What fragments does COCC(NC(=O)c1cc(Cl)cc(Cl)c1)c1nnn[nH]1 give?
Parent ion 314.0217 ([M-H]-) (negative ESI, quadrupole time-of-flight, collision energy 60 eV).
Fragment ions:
masses = [68.0504,95.9558,110.0225,128.0349,195.0352,211.9649];
heights = [5,5,100,5,5,88];
CCS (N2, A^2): 182.7
